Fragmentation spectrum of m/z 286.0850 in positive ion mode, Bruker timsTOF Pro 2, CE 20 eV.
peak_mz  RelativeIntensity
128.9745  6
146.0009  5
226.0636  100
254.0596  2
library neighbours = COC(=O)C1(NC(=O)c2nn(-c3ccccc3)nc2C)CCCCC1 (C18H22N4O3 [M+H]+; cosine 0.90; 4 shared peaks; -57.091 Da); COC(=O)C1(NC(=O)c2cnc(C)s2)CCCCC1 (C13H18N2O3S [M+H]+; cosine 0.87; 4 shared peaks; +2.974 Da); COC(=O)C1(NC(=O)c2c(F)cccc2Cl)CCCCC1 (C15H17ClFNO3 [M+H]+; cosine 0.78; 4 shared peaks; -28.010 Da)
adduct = [M+H]+
formula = C13H16ClNO4
fragments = 226.0636 C11H13ClNO2+, 146.0009 C5H5ClNO2+, 128.9745 C5H2ClO2+
rdbe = 6
smiles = O=C(OC)C1(NC(=O)c2ccc(Cl)o2)CCCCC1
